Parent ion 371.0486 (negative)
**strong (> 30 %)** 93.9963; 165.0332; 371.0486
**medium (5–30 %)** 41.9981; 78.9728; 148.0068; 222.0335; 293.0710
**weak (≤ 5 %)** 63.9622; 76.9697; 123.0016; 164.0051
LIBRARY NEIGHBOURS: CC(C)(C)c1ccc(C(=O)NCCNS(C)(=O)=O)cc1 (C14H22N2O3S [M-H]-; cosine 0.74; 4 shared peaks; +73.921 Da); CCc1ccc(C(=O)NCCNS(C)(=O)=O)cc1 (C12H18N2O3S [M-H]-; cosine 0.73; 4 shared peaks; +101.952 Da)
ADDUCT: [M-H]-
FORMULA: C13H16N4O5S2
PRECURSOR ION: C13H15N4O5S2-
FRAGMENTS: 293.0710 C12H13N4O3S-, 222.0335 C9H8N3O2S-, 165.0332 C4H9N2O3S-, 93.9963 CH4NO2S-, 41.9981 CNO-
GROUPS: amide, sulfonamide, thiophene
SMILES: CS(=O)(=O)NC(=O)CCNC(=O)CCc1nc(-c2ccsc2)no1
INSTRUMENT: Orbitrap ID-X
COLLISION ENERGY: NCE 20/30/60 merged
